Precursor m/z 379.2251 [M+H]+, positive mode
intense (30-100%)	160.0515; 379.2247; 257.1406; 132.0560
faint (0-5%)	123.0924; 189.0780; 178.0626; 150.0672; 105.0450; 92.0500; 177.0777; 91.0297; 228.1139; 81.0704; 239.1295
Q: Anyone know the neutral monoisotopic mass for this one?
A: 378.2168
Q: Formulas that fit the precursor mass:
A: C21H26N6O (+2.7 ppm), C16H32FN4O3P (-4.7 ppm), C10H28F2N8O5 (+7.3 ppm); 45 CHNOPSFCl formulas within 10 ppm
Q: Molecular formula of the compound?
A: C21H26N6O
Q: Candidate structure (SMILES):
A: CN(Cc1ccccn1)C1CCCN(C(=O)c2ccnc3c2ncn3C)CC1
Q: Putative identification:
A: N-methyl-1-{3-methyl-3H-imidazo[4,5-b]pyridine-7-carbonyl}-N-[(pyridin-2-yl)methyl]azepan-4-amine
Q: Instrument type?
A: Bruker timsTOF Pro 2
Q: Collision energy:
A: stepped 20/40/60 eV
Q: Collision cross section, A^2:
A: 185.6
